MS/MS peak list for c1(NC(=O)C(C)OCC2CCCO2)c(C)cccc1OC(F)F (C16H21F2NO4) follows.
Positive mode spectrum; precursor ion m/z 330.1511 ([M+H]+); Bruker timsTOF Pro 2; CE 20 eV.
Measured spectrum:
ProductMz & norm. int. \\
330.1519 & 0.06 \\
310.1459 & 0.02 \\
160.0763 & 0.03 \\
154.0668 & 0.02 \\
134.0605 & 0.05 \\
129.0915 & 0.43 \\
101.0603 & 0.05 \\
85.0655 & 1.00 \\
67.0550 & 0.04 \\
